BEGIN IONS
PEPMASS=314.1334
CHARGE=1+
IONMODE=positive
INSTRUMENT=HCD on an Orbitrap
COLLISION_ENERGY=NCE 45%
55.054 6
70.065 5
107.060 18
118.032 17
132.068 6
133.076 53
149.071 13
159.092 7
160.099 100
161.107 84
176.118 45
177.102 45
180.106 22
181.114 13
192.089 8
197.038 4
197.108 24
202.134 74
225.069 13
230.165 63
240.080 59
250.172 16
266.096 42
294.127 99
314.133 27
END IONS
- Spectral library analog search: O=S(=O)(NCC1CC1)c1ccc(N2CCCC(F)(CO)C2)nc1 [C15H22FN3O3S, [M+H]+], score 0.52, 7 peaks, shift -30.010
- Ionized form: [M+H]+
- Enter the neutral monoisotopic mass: 313.1260
- MolecularFormula: C14H20FN3O2S
- IHD? 6
- Proposed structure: O=S(=O)(c1ccnc(N2CCCC(F)C2)c1)N1CCCC1
